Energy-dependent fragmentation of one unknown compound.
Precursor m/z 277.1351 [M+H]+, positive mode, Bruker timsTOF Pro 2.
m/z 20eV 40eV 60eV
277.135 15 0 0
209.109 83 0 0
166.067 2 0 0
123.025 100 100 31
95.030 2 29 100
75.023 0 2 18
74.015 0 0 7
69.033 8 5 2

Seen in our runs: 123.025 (C7H4FO+) tops the low-energy scan, 95.030 (C6H4F+) tops the high-energy scan.
Assigned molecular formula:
C15H17FN2O2
Compound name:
1-cyclopropanecarbonyl-4-(4-fluorobenzoyl)piperazine
Report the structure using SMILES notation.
O=C(c1ccc(F)cc1)N1CCN(C(=O)C2CC2)CC1
